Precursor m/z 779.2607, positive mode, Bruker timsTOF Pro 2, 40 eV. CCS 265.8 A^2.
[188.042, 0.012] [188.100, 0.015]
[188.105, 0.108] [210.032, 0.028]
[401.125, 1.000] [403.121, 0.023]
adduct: [2M+Na]+
formula: C17H22N4O4S
fragments: 188.105 C10H15NNaO+
smiles: CNS(=O)(=O)c1ccc(NC(=O)NC(CCCO)c2ccccc2)nc1
